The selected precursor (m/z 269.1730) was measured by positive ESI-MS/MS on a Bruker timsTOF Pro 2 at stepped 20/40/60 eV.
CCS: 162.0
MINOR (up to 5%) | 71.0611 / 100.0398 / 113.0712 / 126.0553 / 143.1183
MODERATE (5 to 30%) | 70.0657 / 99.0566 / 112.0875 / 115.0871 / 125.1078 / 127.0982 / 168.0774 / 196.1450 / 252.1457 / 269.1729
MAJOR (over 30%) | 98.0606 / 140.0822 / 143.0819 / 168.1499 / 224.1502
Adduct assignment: [M+H]+
Formula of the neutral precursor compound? C11H20N6O2
Peak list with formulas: 252.1457 C11H18N5O2+, 224.1502 C10H18N5O+, 143.0819 C6H11N2O2+, 127.0982 C5H11N4+, 115.0871 C5H11N2O+, 99.0566 C4H7N2O+, 98.0606 C5H8NO+, 70.0657 C4H8N+
Annotation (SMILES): C(C)(C)(C)c1nnnn1C(C)C(=O)NC(C)C(N)=O
